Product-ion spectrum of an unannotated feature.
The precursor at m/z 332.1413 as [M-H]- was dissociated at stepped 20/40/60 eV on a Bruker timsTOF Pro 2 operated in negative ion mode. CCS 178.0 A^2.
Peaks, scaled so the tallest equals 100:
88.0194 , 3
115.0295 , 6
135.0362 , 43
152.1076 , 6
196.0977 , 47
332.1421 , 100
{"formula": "C17H20FN3O3", "groups": "carboxylic acid; amide; pyridine; imidazole; aryl fluoride", "smiles": "CC(NC(=O)c1ncc2c(F)cccn12)C1CC(C(=O)O)C1(C)C"}
